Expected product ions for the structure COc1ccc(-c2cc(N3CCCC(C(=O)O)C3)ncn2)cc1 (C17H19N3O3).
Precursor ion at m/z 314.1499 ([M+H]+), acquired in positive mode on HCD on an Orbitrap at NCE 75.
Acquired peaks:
226.134	999	C14H16N3+
271.132	511
198.103	282	C12H12N3+
128.070	174	C6H10NO2+
299.127	147	C16H17N3O3+
171.092	111
214.098	109	C12H12N3O+
314.151	96	C17H20N3O3+
144.068	88	C9H8N2+
90.046	65	C7H6+
172.086	65	C10H10N3+
172.100	61
184.087	54	C11H10N3+
110.060	50	C6H8NO+
133.064	46
82.065	40	C5H8N+
186.079	40	C11H10N2O+
117.057	34
160.075	34
173.095	25	C10H11N3+
